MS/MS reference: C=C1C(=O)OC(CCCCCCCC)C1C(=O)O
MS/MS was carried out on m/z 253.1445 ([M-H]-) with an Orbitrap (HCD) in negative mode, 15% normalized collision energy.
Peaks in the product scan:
strong (>30%): 209.1541 [C13H21O2-] 253.1436 [C14H21O4-]
medium (5-30%): 165.1644 [C12H21-]
weak (<5%): 141.1281 [C9H17O-]
